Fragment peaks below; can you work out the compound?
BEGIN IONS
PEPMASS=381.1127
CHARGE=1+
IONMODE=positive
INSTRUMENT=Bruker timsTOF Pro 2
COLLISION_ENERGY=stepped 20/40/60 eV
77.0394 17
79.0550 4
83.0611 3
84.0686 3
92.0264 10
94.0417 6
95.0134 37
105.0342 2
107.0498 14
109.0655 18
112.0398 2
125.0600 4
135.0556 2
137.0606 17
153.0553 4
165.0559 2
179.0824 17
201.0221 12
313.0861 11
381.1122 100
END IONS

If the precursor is [M+H]+, then M = 381.1127 - 1.0073 = 380.1054 Da.
Q: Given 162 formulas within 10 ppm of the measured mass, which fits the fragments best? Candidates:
C18H16N6O2S -0.3 ppm, 100%
C12H15F3N6O5 -0.5 ppm, 100%
C19H22Cl2N2O2 -1.1 ppm, 100%
C10H20N8O4S2 +1.4 ppm, 100%
C17H20N2O6S +3.2 ppm, 100%
Although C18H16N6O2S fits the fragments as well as C17H20N2O6S does, the formula is C17H20N2O6S (+3.2 ppm, RDBE 9).
Explaining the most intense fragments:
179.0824 C9H11N2O2+, loss of C8H10O4S
137.0606 C8H9O2+, loss of C9H12N2O4S
109.0655 C7H9O+, loss of C10H12N2O5S
95.0134 C5H3O2+, loss of C12H18N2O4S
77.0394 C6H5+, loss of C11H16N2O6S; phenyl
Parts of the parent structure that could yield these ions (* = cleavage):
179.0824 *N1CCN(C(=O)c2ccco2)CC1
137.0606 *c1cc(OC)ccc1OC
95.0134 *C(=O)c1ccco1
Identity: 1-(2,5-dimethoxybenzenesulfonyl)-4-(furan-2-carbonyl)piperazine, C17H20N2O6S, structure COc1ccc(OC)c(S(=O)(=O)N2CCN(C(=O)c3ccco3)CC2)c1.
Isomeric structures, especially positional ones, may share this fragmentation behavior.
